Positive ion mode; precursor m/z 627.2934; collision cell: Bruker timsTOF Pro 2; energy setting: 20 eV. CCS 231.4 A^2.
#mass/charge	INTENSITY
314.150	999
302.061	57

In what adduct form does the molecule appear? [2M+H]+
Predicted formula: C17H19N3O3
Annotate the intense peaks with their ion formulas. 314.150 C17H20N3O3+
